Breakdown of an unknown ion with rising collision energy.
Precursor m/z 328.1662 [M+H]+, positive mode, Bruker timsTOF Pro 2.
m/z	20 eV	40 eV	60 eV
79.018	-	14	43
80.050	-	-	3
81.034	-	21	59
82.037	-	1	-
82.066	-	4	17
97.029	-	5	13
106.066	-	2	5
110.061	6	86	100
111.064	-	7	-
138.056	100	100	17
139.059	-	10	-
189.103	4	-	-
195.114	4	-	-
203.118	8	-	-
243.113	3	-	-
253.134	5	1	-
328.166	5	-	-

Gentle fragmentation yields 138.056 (C7H8NO2+) as the main ion, while stronger fragmentation makes 110.061 (C6H8NO+) the main ion.
Question: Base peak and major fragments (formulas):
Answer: 138.056 C7H8NO2+, 110.061 C6H8NO+, 97.029 C5H5O2+, 82.066 C5H8N+, 81.034 C5H5O+, 79.018 C5H3O+
Question: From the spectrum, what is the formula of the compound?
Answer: C18H21N3O3
Question: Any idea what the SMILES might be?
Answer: CNC(=O)c1ccc(CN(C)C2CCN(c3ccccc3)C2=O)o1
